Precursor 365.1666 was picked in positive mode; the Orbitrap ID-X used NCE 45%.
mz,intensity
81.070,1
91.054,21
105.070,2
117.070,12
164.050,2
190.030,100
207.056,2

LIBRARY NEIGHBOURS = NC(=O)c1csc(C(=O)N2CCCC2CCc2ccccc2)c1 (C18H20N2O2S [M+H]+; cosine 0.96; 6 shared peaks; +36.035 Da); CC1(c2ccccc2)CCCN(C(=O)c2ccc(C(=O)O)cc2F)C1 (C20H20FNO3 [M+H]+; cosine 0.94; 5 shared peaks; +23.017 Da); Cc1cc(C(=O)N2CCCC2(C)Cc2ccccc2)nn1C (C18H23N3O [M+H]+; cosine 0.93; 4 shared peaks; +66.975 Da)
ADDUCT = [M+H]+
NEUTRAL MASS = 364.1587
CANDIDATE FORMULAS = C9H20F4N8O3 (-0.3 ppm), C22H21FN2O2 (+1.7 ppm), C22H24N2OS (-4.4 ppm); 38 CHNOPSFCl formulas within 5 ppm
FORMULA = C22H21FN2O2
FRAGMENTS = 190.030 C10H5FNO2+, 117.070 C9H9+, 91.054 C7H7+
DIAGNOSTIC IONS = 91.054 = benzyl/tropylium
SMILES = CC1C(Cc2ccccc2)CCN1C(=O)c1cc(F)c2[nH]c(=O)ccc2c1
